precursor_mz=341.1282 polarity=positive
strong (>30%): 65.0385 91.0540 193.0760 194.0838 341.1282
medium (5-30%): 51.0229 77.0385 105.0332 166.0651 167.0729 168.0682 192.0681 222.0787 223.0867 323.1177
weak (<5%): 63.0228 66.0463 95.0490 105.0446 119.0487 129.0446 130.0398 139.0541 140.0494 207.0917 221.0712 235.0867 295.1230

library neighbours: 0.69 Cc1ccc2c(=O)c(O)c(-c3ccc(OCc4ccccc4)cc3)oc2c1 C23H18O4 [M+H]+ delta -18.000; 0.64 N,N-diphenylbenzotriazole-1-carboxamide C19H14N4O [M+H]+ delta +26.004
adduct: [M+H]+
neutral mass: 340.1212
formula: C22H16N2O2
precursor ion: C22H17N2O2+
smiles: O=C(COc1cccc(-c2cnc3ccccc3n2)c1)c1ccccc1
instrument: Orbitrap ID-X, MSn scans merged into one pseudo-MS2
collision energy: merged NCE 20/40/45/60
